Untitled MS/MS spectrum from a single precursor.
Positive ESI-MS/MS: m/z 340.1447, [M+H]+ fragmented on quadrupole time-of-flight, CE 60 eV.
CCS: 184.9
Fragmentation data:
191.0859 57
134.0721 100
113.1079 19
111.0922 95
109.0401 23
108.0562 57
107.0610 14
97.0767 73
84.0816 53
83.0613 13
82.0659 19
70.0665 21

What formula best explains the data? C14H21N5O3S
Functional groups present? tertiary amine; sulfonamide; piperazine; pyrazole
Putative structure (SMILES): CC1CN(Cc2cc(-c3cnn(C)c3)no2)CCN1S(C)(=O)=O
